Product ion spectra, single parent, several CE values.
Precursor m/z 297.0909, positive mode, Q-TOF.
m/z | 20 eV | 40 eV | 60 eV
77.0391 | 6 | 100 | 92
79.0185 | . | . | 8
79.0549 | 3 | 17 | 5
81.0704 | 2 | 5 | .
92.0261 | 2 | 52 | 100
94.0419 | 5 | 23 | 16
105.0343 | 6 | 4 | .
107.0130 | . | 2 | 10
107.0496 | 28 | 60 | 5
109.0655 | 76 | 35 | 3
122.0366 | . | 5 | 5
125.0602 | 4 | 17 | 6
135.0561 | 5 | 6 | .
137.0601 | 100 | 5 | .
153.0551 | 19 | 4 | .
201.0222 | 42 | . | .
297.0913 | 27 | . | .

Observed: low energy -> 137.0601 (C8H9O2+) base peak; high energy -> 92.0261 (C6H4O+) base peak.
Give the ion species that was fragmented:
[M+H]+
Assign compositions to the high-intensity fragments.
201.0222 C8H9O4S+; 137.0601 C8H9O2+; 125.0602 C7H9O2+; 109.0655 C7H9O+; 107.0496 C7H7O+; 94.0419 C6H6O+; 92.0261 C6H4O+; 79.0549 C6H7+
Chemical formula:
C13H16N2O4S
Predicted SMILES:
Cc1cc(C)nn1S(=O)(=O)c1cc(OC)ccc1OC
What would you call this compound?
1-(2,5-dimethoxybenzenesulfonyl)-3,5-dimethyl-1H-pyrazole
